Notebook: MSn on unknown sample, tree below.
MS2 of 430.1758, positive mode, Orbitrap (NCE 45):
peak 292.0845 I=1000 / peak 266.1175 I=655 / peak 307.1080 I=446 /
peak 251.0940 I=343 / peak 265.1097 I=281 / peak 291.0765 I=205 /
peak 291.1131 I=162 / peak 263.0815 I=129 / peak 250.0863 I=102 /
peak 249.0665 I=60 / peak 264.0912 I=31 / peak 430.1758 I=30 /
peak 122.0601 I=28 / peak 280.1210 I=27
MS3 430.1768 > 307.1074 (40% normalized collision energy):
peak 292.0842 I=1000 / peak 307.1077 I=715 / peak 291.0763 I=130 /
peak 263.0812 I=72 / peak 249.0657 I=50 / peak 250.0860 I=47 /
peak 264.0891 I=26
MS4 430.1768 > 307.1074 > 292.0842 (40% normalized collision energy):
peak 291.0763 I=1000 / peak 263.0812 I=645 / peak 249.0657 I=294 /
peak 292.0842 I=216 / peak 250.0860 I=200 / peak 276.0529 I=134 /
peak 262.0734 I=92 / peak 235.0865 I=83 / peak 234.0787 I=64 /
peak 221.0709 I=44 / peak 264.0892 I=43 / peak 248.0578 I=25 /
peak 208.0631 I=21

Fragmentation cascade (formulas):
C25H24N3O4+ -(C7H9NO)-> C18H15N2O3+ -(CH3)-> C17H12N2O3+
1. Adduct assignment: [M+H]+
2. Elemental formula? C25H23N3O4
3. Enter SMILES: COc1ccc(-c2cc(C(=O)NN=C(C)c3ccc(C)o3)c3ccccc3n2)c(OC)c1
